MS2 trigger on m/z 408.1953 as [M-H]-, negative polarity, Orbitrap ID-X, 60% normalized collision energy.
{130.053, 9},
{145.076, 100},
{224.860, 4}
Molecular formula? C21H24FN7O
How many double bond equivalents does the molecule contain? 13
Exam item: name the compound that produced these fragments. 4-[1-(3-ETHYLPHENYL)-1H-1,2,3,4-TETRAZOL-5-YL]-N-(3-FLUORO-4-METHYLPHENYL)PIPERAZINE-1-CARBOXAMIDE
Which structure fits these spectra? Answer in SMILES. CCc1cccc(-n2nnnc2N2CCN(C(=O)Nc3ccc(C)c(F)c3)CC2)c1
